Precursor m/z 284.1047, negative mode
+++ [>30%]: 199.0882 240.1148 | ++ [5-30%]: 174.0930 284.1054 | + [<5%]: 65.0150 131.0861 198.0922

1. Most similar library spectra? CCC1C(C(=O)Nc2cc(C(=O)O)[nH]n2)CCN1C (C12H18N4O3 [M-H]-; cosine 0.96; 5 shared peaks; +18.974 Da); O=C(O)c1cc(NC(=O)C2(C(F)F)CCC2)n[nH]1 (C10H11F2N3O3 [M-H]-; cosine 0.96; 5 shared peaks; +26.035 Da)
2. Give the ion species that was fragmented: [M-H]-
3. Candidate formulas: C8H15N9OS (-0.2 ppm), C15H15N3O3 (+2.2 ppm), C13H12FN7 (-6.5 ppm), C8H20FN5OS2 (+9.3 ppm); 29 CHNOPSFCl formulas within 10 ppm
4. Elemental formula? C15H15N3O3
5. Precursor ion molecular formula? C15H14N3O3-
6. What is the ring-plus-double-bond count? 10
7. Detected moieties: carboxylic acid; amide; benzene ring; pyrazole
8. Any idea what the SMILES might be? Cc1cccc(C2CC2C(=O)Nc2cc(C(=O)O)[nH]n2)c1
9. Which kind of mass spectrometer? Bruker timsTOF Pro 2
10. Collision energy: 20 eV
11. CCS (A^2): 172.3
